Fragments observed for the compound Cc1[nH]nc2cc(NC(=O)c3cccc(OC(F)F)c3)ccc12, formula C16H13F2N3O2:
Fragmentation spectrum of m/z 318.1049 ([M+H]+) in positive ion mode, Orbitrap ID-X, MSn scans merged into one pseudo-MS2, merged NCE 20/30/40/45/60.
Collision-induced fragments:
**intense (over 30%)** 171.0251 [C8H5F2O2+] 318.1046 [C16H14F2N3O2+]
**moderate (5 to 30%)** 75.0228 [C6H3+] 113.0395 123.0351 149.0707 205.0760 209.0709
